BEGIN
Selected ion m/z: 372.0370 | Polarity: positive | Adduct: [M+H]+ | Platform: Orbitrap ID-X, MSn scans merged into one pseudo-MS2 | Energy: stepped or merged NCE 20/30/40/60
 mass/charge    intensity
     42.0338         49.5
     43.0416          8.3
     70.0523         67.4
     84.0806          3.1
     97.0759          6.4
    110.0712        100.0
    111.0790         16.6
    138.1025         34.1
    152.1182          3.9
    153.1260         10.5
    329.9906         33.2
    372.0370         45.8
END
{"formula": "C14H18BrN3O2S", "smiles": "Cc1nn(C(C)C)c(C)c1NS(=O)(=O)c1ccc(Br)cc1"}
